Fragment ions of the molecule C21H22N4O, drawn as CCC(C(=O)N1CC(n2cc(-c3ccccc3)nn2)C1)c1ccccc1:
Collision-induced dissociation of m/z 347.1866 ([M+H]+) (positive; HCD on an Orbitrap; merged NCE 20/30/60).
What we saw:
56.0494(0.71) = C3H6N+
91.0539(1.00) = C7H7+
117.0695(0.04) = C9H9+
119.0854(0.53) = C9H11+
145.1011(0.31)
146.0711(0.18) = C8H8N3+
159.0805(0.02) = C11H11O+
172.1122(0.03) = C12H14N+
201.1135(0.19) = C11H13N4+
202.1229(0.07) = C13H16NO+
347.1865(0.69) = C21H23N4O+
